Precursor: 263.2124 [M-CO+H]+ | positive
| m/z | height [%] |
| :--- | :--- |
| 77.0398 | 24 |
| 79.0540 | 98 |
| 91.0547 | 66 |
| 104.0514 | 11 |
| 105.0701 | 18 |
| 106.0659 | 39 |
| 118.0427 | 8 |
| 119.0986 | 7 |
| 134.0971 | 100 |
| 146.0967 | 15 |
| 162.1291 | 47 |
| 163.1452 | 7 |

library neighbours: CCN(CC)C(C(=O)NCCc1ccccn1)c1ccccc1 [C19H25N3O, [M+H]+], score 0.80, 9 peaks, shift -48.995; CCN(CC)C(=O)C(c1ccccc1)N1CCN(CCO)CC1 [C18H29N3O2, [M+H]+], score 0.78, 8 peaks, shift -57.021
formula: C17H26N2O2
groups: amide; methoxy; pyridine
smiles: COC1(C(C)NC(=O)c2ccc(C)nc2C(C)C)CCC1
instrument: Bruker timsTOF Pro 2
collision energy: 60 eV
ccs: 160.4
